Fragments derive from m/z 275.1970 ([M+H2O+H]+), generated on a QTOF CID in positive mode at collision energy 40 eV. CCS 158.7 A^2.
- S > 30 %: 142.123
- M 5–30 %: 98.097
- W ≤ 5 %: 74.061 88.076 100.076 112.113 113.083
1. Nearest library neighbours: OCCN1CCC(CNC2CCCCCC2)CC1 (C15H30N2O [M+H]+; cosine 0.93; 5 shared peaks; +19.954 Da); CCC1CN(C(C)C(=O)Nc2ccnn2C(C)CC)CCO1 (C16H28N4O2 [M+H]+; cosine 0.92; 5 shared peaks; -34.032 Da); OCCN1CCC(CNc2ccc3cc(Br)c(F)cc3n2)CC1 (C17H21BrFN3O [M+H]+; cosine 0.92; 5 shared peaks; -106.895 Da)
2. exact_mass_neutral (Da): 256.1787
3. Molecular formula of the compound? C13H24N2O3
4. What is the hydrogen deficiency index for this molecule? 3
5. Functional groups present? lactone; alcohol; tertiary amine; piperidine
6. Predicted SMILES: CN(CC1CCN(CCO)CC1)C1CCOC1=O
